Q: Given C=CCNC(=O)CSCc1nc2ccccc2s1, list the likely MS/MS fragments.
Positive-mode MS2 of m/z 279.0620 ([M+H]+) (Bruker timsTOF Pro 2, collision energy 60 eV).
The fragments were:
MZ,I(rel),label
136.023,100,C7H6NS+
109.012,32,
148.023,20,C8H6NS+
179.994,13,C8H6NS2+
149.029,12,C8H7NS+
104.050,9,
108.004,7,
77.039,7,C6H5+
138.018,5,
121.012,4,
150.037,3,C8H8NS+
